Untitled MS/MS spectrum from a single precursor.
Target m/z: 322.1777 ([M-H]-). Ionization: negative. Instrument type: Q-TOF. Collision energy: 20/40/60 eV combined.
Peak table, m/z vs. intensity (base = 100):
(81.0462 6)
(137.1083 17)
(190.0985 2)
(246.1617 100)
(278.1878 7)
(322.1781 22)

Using [M-H]-, the arithmetic 322.1777 + 1.0073 gives 323.1850 Da for M.
Accurate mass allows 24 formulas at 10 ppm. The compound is C16H25N3O4 (+1.5 ppm, 6 rings plus double bonds).
Candidate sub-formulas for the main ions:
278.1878 C15H24N3O2-, loss of carbon dioxide (CO2)
246.1617 C14H20N3O-, loss of C2H4O3
137.1083 C8H13N2-, loss of C8H11NO4
81.0462 C4H5N2-, loss of C12H19NO4
Fragment-to-structure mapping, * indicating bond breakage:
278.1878 *CC1CC(OC)CN1C(=O)c1cnn(CC(C)C)c1C
246.1617 *CC1CC(*)CN1C(=O)c1cnn(CC(C)C)c1C
137.1083 *c1cnn(CC(C)C)c1C
81.0462 *c1cnn(*)c1C
Best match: COC1CC(CC(=O)O)N(C(=O)c2cnn(CC(C)C)c2C)C1 [C16H25N3O4]
